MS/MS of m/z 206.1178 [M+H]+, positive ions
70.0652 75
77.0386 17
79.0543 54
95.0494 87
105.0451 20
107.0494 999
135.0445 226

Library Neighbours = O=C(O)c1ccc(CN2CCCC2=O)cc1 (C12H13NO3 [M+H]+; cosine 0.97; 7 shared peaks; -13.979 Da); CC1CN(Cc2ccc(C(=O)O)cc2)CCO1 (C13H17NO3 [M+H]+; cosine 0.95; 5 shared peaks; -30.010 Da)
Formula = C12H15NO2
Neutral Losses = C4H9N (pyrrolidine) to 135.0445
Diagnostic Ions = 70.0652 = pyrrolinium (proline/pyrrolidine immonium)
Rdbe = 6
Smiles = OC(=O)c1ccc(CN2CCCC2)cc1
Instrument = Orbitrap ID-X
Collision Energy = NCE 60
